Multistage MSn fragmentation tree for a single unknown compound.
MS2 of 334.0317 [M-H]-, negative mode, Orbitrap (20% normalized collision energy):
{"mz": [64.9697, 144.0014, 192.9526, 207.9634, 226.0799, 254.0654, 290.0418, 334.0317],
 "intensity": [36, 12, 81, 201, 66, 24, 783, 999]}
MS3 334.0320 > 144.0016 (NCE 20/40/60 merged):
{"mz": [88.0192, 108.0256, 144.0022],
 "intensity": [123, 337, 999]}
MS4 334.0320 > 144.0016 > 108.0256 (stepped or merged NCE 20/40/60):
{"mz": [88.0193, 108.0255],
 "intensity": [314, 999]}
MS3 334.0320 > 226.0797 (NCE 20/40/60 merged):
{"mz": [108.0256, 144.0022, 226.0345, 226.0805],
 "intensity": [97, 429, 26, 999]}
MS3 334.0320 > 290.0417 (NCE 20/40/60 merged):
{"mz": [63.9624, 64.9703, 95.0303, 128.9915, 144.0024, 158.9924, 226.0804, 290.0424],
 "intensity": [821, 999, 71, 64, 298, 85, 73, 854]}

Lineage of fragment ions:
C13H14ClFNO4S- -(CO2)-> C12H14ClFNO2S-
formula	C13H15ClFNO4S
smiles	O=C(O)CCC1CCCN1S(=O)(=O)c1cc(F)ccc1Cl
